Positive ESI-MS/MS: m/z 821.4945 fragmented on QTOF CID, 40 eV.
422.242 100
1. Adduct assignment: [2M+Na]+
2. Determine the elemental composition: C23H33N3O3
3. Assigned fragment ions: 422.242 C23H33N3NaO3+
